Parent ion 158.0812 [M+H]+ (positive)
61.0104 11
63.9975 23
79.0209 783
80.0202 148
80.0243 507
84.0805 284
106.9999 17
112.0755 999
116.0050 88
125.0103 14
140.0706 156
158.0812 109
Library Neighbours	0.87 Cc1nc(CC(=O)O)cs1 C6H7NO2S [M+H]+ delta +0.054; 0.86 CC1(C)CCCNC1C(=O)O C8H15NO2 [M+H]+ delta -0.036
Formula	C7H11NO3
Rdbe	3
Smiles	C(=O)(O)CN1CCCCC1=O
Name	(2-oxopiperidin-1-yl)acetic acid
Instrument	Orbitrap ID-X
Collision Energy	20% (normalized)
